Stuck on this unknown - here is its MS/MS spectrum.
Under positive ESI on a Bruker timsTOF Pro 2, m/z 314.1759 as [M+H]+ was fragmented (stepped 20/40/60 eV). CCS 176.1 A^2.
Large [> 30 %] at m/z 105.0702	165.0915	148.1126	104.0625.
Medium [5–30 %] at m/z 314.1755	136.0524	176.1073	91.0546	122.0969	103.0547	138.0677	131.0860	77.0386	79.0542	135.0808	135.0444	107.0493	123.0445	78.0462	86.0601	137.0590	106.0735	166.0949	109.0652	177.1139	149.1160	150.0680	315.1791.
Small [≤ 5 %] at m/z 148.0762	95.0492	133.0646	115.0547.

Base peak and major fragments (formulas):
165.0915 C10H13O2+, 148.1126 C10H14N+, 105.0702 C8H9+
Identify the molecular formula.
C19H23NO3
Rings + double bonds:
9
Functional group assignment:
amide, methoxy, benzene ring
Inferred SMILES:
COc1cc(C)ccc1OC(C)C(=O)NCCc1ccccc1
Name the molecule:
2-(2-methoxy-4-methylphenoxy)-N-(2-phenylethyl)propanamide
